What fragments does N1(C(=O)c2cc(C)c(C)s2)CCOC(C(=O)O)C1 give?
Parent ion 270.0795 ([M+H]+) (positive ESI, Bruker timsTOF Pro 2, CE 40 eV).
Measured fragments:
<peaks>
[67.054, 6]
[111.027, 4] (C6H7S+)
[139.022, 100] (C7H7OS+)
[141.017, 6] (C6H5O4+)
</peaks>
